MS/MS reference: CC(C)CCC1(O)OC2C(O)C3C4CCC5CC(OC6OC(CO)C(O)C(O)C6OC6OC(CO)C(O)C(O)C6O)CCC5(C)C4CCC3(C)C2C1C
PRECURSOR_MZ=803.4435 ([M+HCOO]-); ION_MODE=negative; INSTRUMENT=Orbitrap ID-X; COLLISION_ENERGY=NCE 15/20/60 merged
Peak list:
59.013	38	C2H3O2-
71.013	31	C3H3O2-
83.013	10	C4H3O2-
85.029	16	C4H5O2-
89.024	15	C3H5O3-
101.024	33	C4H5O3-
113.024	12	C5H5O3-
757.435	100	C39H65O14-
